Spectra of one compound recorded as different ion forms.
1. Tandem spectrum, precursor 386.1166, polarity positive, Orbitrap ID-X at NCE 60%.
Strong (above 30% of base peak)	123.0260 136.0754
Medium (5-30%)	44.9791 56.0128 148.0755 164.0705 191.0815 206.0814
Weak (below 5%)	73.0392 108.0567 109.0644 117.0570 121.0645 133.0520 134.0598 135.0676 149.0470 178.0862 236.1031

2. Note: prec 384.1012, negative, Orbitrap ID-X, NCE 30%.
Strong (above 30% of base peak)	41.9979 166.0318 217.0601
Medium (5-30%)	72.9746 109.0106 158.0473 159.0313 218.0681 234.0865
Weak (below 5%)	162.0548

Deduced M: 385.1093 from 386.1166 as [M+H]+; 385.1085 from 384.1012 as [M-H]-.
Provide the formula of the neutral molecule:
C19H19N3O4S
Key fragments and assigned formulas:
from the [M-H]- precursor, 234.0865 C11H12N3O3-; 218.0681 C11H10N2O3-; 217.0601 C11H9N2O3-; 166.0318 C8H8NOS-; 41.9979 CNO-
Annotation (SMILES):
COc1cccc(N2CC(=O)N(NC(=O)CSc3ccccc3)CC2=O)c1
